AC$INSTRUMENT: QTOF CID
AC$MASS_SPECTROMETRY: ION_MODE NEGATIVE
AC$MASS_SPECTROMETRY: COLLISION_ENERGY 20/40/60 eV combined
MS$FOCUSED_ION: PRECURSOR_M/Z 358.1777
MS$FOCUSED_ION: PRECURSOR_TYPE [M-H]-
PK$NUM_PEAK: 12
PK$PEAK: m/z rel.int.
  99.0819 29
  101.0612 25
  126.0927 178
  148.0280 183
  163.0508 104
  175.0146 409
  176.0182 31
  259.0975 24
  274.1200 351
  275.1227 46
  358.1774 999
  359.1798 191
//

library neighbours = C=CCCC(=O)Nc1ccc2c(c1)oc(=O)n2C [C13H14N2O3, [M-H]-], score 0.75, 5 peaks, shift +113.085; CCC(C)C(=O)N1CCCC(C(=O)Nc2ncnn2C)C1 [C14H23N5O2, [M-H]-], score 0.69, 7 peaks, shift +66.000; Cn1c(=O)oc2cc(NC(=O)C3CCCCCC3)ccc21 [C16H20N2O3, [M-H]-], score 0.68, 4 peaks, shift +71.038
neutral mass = 359.1845
formula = C19H25N3O4
rdbe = 9
name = N-(3-methyl-2-oxo-2,3-dihydro-1,3-benzoxazol-6-yl)-1-(2-methylbutanoyl)piperidine-3-carboxamide
smiles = CC(CC)C(=O)N1CCCC(C(=O)Nc2ccc3c(c2)oc(=O)n3C)C1
